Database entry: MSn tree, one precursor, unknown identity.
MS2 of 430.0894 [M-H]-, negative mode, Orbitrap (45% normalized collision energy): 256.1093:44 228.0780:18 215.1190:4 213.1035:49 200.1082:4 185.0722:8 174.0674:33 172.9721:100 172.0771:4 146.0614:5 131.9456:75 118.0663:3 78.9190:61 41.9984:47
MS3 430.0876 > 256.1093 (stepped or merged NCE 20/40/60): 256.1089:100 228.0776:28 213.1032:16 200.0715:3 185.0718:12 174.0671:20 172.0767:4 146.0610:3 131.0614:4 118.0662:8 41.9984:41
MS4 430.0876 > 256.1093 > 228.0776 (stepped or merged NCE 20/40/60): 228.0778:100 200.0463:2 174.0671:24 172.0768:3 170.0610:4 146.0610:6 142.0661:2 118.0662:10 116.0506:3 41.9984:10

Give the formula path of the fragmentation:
C19H21BrN5O2- -(C5H7BrN2)-> C14H14N3O2- -(C2H4)-> C12H10N3O2-
Formula: C19H22BrN5O2
Smiles: CC(=NNC(=O)c1c(Br)c(C)nn1C)c1cccc(NC(=O)C2CCC2)c1
